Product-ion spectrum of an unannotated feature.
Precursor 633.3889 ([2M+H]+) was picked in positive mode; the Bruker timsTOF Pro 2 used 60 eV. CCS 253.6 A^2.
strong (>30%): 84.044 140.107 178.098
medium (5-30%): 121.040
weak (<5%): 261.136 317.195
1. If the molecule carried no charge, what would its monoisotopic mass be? 316.1899
2. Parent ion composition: C34H49N8O4+
3. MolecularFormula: C17H24N4O2
4. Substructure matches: amide, lactam, pyridine
5. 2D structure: C=CCNC(=O)c1ccc(NC2CC(=O)N(C(C)(C)C)C2)nc1
